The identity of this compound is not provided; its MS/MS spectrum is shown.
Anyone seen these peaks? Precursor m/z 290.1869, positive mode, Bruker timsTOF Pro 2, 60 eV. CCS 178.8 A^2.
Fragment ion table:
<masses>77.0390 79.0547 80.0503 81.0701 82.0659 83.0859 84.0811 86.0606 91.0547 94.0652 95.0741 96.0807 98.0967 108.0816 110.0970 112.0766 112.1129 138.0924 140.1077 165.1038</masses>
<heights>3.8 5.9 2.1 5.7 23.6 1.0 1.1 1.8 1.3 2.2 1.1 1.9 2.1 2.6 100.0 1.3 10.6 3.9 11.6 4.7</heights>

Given [M+H]+, one obtains M = 290.1869 - 1.0073 = 289.1796 Da.
Entry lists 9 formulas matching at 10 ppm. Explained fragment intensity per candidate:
C13H24FN3O3 -1.9 ppm, 95%
C16H23N3O2 +2.1 ppm, 100%
C14H28NO3P -3.7 ppm, 97%
C9H20FN9O +7.4 ppm, 100%
C13H27N3O2S -9.6 ppm, 95%
Fragment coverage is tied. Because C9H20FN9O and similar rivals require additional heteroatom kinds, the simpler C16H23N3O2 is chosen (+2.1 ppm; RDBE 7).
Annotated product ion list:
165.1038 C9H13N2O+, loss of C7H11NO
140.1077 C8H14NO+, loss of C8H10N2O
112.1129 C7H14N+, loss of C9H10N2O2
110.0970 C7H12N+, loss of C9H12N2O2
82.0659 C5H8N+, loss of C11H16N2O2
81.0701 C6H9+, loss of C10H15N3O2
79.0547 C6H7+, loss of C10H17N3O2
Bond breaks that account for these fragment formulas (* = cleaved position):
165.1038 *C(*)c1noc(C2CC2C2CC2)n1
140.1077 *C1CN2CCCCC2CO1
112.1129 *CC1CCCCN1C*
110.0970 *CC1CCCCN1C*
Note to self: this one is C1CCN2CC(c3noc(C4CC4C4CC4)n3)OCC2C1, C16H23N3O2.
